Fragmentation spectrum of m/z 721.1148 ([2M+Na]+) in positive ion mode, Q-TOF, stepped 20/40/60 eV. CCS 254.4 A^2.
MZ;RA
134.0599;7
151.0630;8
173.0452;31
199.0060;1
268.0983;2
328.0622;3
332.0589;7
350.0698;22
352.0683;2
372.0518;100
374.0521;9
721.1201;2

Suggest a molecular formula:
C16H15NO6S
Annotated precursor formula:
C32H30N2NaO12S2+
Write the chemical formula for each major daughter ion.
372.0518 C16H15NNaO6S+; 134.0599 C8H8NO+
Structure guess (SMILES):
CN(c1ccccc1C(=O)O)S(=O)(=O)c1cccc2c1OCCO2
